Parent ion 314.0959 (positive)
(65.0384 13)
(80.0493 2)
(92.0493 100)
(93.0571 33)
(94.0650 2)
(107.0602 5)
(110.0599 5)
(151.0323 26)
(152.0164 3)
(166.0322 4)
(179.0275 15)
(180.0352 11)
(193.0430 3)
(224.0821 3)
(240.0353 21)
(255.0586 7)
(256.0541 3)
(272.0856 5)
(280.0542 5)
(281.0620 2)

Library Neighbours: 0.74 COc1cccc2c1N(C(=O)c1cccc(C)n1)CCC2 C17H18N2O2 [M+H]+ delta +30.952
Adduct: [M+H]+
Formula: C16H15N3O2S
Rdbe: 11
Smiles: COc1cccc2sc(N(Cc3cccnc3)C(C)=O)nc12
Instrument: Orbitrap ID-X
Collision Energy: NCE 60
